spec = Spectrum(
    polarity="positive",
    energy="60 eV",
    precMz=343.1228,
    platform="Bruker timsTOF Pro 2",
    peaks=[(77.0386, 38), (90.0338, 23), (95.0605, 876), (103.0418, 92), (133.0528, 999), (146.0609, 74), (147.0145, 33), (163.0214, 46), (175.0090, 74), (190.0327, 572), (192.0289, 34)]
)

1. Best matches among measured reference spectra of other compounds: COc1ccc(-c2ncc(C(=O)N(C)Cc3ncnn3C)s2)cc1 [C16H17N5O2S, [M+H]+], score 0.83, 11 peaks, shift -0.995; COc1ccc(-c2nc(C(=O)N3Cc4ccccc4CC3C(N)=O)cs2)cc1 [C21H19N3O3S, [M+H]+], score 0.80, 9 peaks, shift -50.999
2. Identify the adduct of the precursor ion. [M+H]+
3. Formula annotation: C17H18N4O2S
4. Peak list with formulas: 190.0327 C10H8NOS+, 147.0145 C8H5NS+, 95.0605 C5H7N2+, 77.0386 C6H5+
5. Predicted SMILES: n1(C)ccnc1CN(C)C(=O)c1cnc(-c2ccc(OC)cc2)s1
6. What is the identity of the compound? 2-(4-methoxyphenyl)-N-methyl-N-[(1-methyl-1H-imidazol-2-yl)methyl]-1,3-thiazole-5-carboxamide
